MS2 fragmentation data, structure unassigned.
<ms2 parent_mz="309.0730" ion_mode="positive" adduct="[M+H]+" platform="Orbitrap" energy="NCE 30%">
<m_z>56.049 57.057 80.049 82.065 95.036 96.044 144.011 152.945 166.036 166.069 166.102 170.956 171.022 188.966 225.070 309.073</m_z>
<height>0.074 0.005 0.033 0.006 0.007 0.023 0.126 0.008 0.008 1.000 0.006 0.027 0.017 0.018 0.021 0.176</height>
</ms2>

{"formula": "C14H16N2O2S2", "groups": "sulfonamide; pyridine; piperidine; thiophene", "smiles": "O=S(=O)(c1cccnc1)N1CCC(c2ccsc2)CC1"}
